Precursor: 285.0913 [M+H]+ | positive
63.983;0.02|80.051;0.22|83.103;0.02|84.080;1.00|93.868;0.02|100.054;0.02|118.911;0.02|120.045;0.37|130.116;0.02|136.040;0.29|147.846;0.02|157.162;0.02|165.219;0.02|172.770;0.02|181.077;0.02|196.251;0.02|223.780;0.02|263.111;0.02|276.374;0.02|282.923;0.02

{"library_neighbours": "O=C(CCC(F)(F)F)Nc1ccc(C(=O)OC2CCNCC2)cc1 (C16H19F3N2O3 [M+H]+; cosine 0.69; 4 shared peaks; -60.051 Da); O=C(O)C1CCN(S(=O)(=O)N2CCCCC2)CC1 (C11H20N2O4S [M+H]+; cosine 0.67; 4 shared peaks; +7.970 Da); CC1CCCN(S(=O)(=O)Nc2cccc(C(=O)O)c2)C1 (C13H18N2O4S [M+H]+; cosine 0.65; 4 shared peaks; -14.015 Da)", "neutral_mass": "284.0831", "formula": "C12H16N2O4S", "smiles": "O=C(O)c1cccc(NS(=O)(=O)N2CCCCC2)c1", "instrument": "Bruker timsTOF Pro 2", "collision_energy": "20/40/60 eV combined", "ccs": "225.0"}
